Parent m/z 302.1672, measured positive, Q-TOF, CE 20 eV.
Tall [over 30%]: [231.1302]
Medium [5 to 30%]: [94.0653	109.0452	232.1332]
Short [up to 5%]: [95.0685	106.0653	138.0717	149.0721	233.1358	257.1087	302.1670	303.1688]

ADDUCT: [M+H]+
FORMULA: C17H20FN3O
FRAGMENTS: 257.1087 C15H14FN2O+; 231.1302 C14H16FN2+; 138.0717 C8H9FN+; 109.0452 C7H6F+; 94.0653 C6H8N+
SMILES: CCNC(=O)N(CCc1ccccn1)Cc1ccc(F)cc1
